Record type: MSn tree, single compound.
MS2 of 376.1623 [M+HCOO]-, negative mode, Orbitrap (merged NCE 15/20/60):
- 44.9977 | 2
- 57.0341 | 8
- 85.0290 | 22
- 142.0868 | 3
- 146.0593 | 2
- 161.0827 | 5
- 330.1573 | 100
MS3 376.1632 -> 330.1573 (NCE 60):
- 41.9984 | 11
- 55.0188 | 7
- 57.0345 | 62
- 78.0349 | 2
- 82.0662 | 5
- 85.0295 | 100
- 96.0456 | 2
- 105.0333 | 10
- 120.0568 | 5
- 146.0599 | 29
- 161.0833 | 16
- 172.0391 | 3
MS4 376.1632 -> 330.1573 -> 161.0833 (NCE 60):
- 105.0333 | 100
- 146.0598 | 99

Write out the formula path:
C17H22N5O5- -(CH2O2)-> C16H20N5O3- -(C8H11NO3)-> C8H9N4-
- What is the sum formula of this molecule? C16H21N5O3
- Inferred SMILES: Cc1nn(C)c2ncc(NC(=O)N3CCOC4(CCOC4)C3)cc12
